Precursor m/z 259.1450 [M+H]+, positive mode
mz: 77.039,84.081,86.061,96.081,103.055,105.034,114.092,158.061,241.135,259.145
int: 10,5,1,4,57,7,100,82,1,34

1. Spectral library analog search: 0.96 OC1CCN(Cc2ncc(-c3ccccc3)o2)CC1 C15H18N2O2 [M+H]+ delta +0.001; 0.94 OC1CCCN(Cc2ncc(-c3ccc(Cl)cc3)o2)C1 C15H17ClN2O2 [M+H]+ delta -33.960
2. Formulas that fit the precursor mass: C8H18N8S (+0.8 ppm), C13H23O3P (-2.9 ppm), C15H18N2O2 (+3.5 ppm), C12H22N2O2S (-9.6 ppm); 14 CHNOPSFCl formulas within 10 ppm
3. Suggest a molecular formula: C15H18N2O2
4. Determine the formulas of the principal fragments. 158.061 C10H8NO+; 114.092 C6H12NO+; 77.039 C6H5+
5. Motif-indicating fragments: 84.081 = tetrahydropyridinium (piperidine type); 77.039 = phenyl
6. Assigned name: 1-[(5-phenyl-1,3-oxazol-2-yl)methyl]piperidin-3-ol
7. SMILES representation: OC1CCCN(Cc2ncc(-c3ccccc3)o2)C1
8. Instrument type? Bruker timsTOF Pro 2
9. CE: stepped 20/40/60 eV
10. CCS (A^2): 165.3
